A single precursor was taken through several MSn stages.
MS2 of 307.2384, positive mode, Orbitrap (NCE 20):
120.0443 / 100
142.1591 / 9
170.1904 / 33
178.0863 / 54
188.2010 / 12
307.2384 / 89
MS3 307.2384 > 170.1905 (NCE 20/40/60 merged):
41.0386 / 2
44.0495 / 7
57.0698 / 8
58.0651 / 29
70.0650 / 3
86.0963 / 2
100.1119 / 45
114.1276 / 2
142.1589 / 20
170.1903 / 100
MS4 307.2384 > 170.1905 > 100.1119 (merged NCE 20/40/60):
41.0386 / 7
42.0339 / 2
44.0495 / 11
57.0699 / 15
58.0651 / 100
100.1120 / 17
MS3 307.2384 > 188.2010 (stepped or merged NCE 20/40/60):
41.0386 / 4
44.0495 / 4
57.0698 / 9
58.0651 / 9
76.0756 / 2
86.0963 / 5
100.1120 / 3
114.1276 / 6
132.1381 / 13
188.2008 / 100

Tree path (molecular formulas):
C18H31N2O2+ -(C7H7NO2)-> C11H24N+ -(C5H10)-> C6H14N+
C18H31N2O2+ -(C7H5NO)-> C11H26NO+
- Note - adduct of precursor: [M+H]+
- Determine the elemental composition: C18H30N2O2
- What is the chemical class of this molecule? Benzene and substituted derivatives / Benzoic acids and derivatives
- Name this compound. butacaine
- Resolved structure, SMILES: C(COC(=O)c1ccc(N)cc1)CN(CCCC)CCCC
